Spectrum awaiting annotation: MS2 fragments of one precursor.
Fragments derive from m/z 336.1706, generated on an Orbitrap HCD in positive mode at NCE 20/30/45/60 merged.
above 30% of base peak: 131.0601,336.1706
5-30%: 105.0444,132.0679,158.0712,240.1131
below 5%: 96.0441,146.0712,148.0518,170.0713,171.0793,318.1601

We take [M+H]+, so the intact neutral weighs 336.1706 - 1.0073 = 335.1633 Da.
Neutral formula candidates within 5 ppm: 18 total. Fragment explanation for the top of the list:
C20H21N3O2 -0.2 ppm, 100%
C15H22ClN7 +2.4 ppm, 95%
C17H22FN3O3 -3.6 ppm, 91%
C13H18FN9O +4.4 ppm, 96%
The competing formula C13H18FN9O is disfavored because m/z 148.0518, explained by C20H21N3O2 as C9H8O2+, is not a subformula ion of it.
Most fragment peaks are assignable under C20H21N3O2, so it is kept (-0.2 ppm, RDBE 12).
Observed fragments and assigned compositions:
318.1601 C20H20N3O+, loss of water (H2O)
240.1131 C14H14N3O+, loss of C6H8O
148.0518 C9H8O2+, loss of C11H14N3
132.0679 C8H8N2+, loss of C12H14NO2
131.0601 C8H7N2+, loss of C12H15NO2
Candidate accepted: O=C(Nc1cccc(OCc2cn3ccccc3n2)c1)C1CCCC1, C20H21N3O2.
